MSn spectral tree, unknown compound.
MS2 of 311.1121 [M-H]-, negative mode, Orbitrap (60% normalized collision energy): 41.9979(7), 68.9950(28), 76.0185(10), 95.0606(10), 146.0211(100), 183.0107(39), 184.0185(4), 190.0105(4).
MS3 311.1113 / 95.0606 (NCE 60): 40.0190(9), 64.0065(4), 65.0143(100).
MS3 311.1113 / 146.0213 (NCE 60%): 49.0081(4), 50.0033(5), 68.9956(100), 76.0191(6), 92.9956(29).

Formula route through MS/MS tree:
C14H14F3N4O-, minus C9H7F3N2O gives C5H7N2-
C14H14F3N4O-, minus C8H11N3O gives C6H3F3N-
Empirical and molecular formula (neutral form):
C14H15F3N4O
Which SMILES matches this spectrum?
Cc1c(C(=O)NC(C)c2ccc(C(F)(F)F)nc2)cnn1C
